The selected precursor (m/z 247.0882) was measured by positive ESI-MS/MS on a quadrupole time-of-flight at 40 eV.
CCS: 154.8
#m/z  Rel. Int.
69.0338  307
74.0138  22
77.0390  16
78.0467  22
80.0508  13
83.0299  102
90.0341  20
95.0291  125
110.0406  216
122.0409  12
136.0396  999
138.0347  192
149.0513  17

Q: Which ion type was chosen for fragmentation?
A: [M+H]+
Q: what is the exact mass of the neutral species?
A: 246.0805
Q: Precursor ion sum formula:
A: C13H12FN2O2+
Q: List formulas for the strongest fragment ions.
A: 138.0347 C7H5FNO+, 136.0396 C7H6NO2+, 110.0406 C6H5FN+, 95.0291 C6H4F+
Q: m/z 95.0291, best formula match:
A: C6H4F+
Q: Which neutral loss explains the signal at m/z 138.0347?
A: C6H7NO
Q: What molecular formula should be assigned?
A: C13H11FN2O2
Q: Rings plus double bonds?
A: 9
Q: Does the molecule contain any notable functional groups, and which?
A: amide; benzene ring; aryl fluoride
Q: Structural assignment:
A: O=C(Nc1cccc(F)c1)c1cc(C2CC2)on1
Q: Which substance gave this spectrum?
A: 5-cyclopropyl-N-(3-fluorophenyl)-1,2-oxazole-3-carboxamide
